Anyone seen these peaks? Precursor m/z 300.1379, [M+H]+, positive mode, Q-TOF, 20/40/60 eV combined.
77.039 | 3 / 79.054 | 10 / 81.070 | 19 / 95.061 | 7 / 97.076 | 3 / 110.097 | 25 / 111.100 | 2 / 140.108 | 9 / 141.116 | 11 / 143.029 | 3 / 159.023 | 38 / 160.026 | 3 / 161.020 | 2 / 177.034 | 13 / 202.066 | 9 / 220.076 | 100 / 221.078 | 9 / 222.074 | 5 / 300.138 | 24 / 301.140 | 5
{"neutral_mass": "299.1304", "formula": "C13H21N3O3S", "fragments": "220.076 C7H14N3O3S+; 141.116 C8H15NO+; 110.097 C7H12N+; 81.070 C6H9+; 79.054 C6H7+", "smiles": "Cc1nc(S(=O)(=O)N2CCOC3(CCCC3)C2)cn1C"}
